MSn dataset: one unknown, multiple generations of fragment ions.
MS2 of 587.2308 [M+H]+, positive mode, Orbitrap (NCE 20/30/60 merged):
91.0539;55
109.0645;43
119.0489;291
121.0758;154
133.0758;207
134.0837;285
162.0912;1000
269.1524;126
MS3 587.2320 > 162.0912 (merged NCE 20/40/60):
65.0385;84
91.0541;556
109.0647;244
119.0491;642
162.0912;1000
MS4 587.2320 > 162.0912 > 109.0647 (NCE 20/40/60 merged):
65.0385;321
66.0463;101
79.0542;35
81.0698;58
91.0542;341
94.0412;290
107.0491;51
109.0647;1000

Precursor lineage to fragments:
C32H35N4O5S+ -(C22H23N3O4S)-> C10H12NO+ -(C3H3N)-> C7H9O+
What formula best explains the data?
C32H34N4O5S
Q: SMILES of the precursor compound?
c1c(C(=O)N(C)C)cccc1-c1ccc(OC)c(S(=O)(=O)Nc2cccc(NCCNC(=O)c3cccc(C)c3)c2)c1
What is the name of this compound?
Orexin 2 Receptor Agonist
